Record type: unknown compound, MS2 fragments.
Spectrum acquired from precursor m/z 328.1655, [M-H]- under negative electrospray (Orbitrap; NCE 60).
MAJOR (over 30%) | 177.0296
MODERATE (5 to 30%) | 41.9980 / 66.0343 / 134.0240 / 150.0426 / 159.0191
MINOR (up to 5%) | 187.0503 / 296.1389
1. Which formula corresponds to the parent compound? C18H23N3O3
2. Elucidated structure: COc1ccc(C(N)=O)cc1NC(=O)C(CC(C)C)n1cccc1
